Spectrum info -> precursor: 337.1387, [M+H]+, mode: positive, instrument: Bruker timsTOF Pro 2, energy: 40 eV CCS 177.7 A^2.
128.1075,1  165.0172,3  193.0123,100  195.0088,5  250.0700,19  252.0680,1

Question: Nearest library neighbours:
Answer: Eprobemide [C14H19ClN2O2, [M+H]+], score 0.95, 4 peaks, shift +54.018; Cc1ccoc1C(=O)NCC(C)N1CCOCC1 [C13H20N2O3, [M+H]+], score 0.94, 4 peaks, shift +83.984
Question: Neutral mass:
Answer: 336.1308
Question: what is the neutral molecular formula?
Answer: C17H21FN2O2S
Question: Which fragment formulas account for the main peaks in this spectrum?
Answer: 250.0700 C13H13FNOS+; 193.0123 C10H6FOS+; 165.0172 C9H6FS+
Question: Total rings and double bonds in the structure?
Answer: 8
Question: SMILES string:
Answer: Cc1c(C(=O)NCCCN2CCOCC2)sc2cccc(F)c12
